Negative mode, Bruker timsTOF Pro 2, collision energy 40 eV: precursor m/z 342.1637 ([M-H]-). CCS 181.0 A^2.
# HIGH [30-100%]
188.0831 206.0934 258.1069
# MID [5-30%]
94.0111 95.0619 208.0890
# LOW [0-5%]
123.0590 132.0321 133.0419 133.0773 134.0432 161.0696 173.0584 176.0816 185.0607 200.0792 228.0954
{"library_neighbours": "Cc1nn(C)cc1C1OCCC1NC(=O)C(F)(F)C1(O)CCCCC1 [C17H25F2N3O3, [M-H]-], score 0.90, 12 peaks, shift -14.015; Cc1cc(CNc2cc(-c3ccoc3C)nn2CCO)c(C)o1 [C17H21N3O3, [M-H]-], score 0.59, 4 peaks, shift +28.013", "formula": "C16H23F2N3O3", "fragments": "258.1069 C11H14F2N3O2-; 206.0934 C10H12N3O2-; 188.0831 C10H10N3O-; 95.0619 C5H7N2-; 94.0111 C2H2F2NO-", "rdbe": "6", "groups": "amide; alcohol; pyrazole", "name": "N-[(2R,3S)-2-(1,3-dimethyl-1H-pyrazol-4-yl)oxolan-3-yl]-2,2-difluoro-2-(1-hydroxycyclopentyl)acetamide", "smiles": "Cc1nn(C)cc1C1OCCC1NC(=O)C(F)(F)C1(O)CCCC1"}
